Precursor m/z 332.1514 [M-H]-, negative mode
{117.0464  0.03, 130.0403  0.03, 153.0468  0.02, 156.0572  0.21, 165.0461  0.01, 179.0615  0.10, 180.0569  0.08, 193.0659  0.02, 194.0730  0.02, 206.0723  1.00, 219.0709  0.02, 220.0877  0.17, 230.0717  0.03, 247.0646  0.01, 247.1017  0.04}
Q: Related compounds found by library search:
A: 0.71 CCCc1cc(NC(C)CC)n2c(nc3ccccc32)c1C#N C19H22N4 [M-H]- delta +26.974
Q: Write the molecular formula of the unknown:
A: C19H19N5O
Q: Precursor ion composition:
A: C19H18N5O-
Q: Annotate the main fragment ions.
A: 220.0877 C14H10N3-, 206.0723 C13H8N3-, 179.0615 C12H7N2-
Q: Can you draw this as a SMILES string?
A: CNC(=O)C1CCCN1c1cc(C)c(C#N)c2nc3ccccc3n12
Q: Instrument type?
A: Bruker timsTOF Pro 2
Q: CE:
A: 60 eV
Q: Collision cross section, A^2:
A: 193.3
